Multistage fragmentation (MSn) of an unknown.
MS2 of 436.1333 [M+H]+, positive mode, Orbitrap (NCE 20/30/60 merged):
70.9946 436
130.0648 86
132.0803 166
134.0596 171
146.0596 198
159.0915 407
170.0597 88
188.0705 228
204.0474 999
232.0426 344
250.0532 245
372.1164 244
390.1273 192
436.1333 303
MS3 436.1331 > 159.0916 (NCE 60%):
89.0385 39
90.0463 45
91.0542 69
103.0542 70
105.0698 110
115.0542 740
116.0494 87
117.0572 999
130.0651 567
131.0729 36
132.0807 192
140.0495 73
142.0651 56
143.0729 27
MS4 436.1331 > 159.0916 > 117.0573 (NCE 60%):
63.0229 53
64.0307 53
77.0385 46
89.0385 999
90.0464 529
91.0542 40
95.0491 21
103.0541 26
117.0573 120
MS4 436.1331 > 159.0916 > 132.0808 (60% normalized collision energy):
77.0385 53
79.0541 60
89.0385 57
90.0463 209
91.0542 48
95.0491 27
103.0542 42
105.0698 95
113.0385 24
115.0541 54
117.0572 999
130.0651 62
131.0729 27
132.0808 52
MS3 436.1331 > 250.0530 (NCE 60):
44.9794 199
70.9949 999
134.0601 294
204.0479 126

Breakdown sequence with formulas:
C23H22N3O4S+ -(C13H11NO4S)-> C10H11N2+ -(C2H4N)-> C8H7N+
C23H22N3O4S+ -(C13H11NO4S)-> C10H11N2+ -(CHN)-> C9H10N+
Provide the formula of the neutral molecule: C23H21N3O4S
Candidate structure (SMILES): COc1cccc(-c2nc(CC(=O)NC(Cc3c[nH]c4ccccc34)C(=O)O)cs2)c1
